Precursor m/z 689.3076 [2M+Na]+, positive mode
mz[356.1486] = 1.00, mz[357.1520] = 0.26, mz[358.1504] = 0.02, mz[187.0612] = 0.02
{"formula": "C19H19N5O", "groups": "urea; benzene ring", "smiles": "O=C(NC1CCCn2ncnc21)N(c1ccccc1)c1ccccc1", "instrument": "Bruker timsTOF Pro 2", "collision_energy": "40 eV", "ccs": "259.4"}
